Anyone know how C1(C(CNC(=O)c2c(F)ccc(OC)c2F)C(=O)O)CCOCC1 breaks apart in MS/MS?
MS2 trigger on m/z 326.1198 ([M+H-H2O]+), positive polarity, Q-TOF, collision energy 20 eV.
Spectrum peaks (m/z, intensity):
95.050 100 C6H7O+
139.075 100 C8H11O2+
188.053 24 C8H8F2NO2+
171.027 23 C8H5F2O2+
95.086 14 C7H11+
97.067 6 C6H9O+
326.121 5 C16H18F2NO4+
93.069 4 C7H9+
Ion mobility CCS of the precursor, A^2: 171.0
